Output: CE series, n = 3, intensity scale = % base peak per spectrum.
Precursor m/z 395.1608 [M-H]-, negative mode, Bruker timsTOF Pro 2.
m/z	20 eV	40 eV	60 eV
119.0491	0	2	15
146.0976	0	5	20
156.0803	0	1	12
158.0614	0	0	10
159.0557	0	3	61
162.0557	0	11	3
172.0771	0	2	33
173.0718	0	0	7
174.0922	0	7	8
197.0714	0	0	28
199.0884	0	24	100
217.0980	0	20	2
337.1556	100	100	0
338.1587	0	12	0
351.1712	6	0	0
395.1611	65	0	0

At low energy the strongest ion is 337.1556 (C20H21N2O3-), but at high energy 199.0884 (C12H11N2O-) outgrows it.
- Molecular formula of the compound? C22H24N2O5
- Title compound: 2-[4-(2-{[5-methyl-2-(2-oxopyrrolidin-1-yl)phenyl]formamido}ethyl)phenoxy]acetic acid
- Predicted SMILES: Cc1ccc(N2CCCC2=O)c(C(=O)NCCc2ccc(OCC(=O)O)cc2)c1
